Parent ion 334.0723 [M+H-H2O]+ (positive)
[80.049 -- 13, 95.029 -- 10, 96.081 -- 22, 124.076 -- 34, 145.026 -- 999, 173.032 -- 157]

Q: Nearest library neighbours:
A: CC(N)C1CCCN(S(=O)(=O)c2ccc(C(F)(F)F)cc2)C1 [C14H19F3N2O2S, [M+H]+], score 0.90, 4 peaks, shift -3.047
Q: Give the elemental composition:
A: C14H16F3NO4S
Q: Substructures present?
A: carboxylic acid; sulfonamide; benzene ring; pyrrolidine; trifluoromethyl
Q: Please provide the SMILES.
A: O=C(O)CCC1CCCN1S(=O)(=O)c1cccc(C(F)(F)F)c1
Q: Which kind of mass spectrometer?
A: Bruker timsTOF Pro 2
Q: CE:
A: 40 eV
Q: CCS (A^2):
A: 162.9
